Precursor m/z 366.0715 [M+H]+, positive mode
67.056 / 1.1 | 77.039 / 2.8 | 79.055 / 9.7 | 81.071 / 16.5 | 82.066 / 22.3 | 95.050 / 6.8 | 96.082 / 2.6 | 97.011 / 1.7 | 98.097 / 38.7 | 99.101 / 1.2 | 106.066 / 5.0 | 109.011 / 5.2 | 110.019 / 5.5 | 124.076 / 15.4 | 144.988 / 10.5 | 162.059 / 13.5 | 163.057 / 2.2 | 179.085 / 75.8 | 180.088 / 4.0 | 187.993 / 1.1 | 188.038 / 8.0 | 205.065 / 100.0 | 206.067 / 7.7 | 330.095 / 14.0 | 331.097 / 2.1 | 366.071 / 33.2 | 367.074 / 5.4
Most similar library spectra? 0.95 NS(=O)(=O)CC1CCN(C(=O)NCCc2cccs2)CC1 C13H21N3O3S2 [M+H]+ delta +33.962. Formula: C13H20ClN3O3S2. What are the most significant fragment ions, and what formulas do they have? 330.095 C13H20N3O3S2+, 205.065 C7H13N2O3S+, 179.085 C6H15N2O2S+, 162.059 C6H12NO2S+, 124.076 C7H10NO+, 98.097 C6H12N+, 82.066 C5H8N+, 81.071 C6H9+. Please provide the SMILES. N1(C(=O)NCCc2ccc(Cl)s2)CCC(CS(N)(=O)=O)CC1. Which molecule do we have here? N-[2-(5-chlorothiophen-2-yl)ethyl]-4-(sulfamoylmethyl)piperidine-1-carboxamide. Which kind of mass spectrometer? Bruker timsTOF Pro 2. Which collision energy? 20/40/60 eV combined. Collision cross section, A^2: 177.3.
